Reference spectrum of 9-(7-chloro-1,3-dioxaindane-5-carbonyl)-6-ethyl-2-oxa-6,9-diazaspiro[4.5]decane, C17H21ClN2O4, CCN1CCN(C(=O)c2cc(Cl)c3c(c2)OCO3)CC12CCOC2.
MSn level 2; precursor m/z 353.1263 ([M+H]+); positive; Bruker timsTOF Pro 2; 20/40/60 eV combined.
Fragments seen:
353.1270 84 C17H22ClN2O4+
308.0699 21 C15H15ClNO4+
254.0586 22 C12H13ClNO3+
226.0271 5 C10H9ClNO3+
182.9855 100 C8H4ClO3+
154.9904 27 C7H4ClO2+
124.0765 3 C7H10NO+
99.0006 16 C5H4Cl+
83.0505 10 C5H7O+
CCS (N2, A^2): 184.1
